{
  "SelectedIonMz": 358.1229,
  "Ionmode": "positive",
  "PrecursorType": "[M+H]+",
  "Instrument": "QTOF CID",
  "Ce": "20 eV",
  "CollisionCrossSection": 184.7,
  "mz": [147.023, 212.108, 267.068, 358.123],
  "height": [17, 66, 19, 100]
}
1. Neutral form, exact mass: 357.1147
2. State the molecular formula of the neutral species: C18H19N3O3S
3. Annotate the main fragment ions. 267.068 C11H13N3O3S+; 212.108 C14H14NO+
4. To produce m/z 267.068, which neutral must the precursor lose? C7H7
5. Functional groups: methoxy; aniline nitrogen; sulfonamide; benzene ring; pyrazole
6. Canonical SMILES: c1(N(Cc2ccccc2)S(=O)(=O)c2cnn(C)c2)ccc(OC)cc1
